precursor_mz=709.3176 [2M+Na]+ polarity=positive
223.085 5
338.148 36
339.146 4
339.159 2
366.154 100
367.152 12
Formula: C17H21N5O3
Fragments: 366.154 C17H21N5NaO3+
Groups: amide, benzene ring, morpholine
Smiles: CCC(NC(=O)c1ccccc1-n1ccnn1)C(=O)N1CCOCC1
Instrument: Bruker timsTOF Pro 2
Collision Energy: 60 eV
Ccs: 251.2
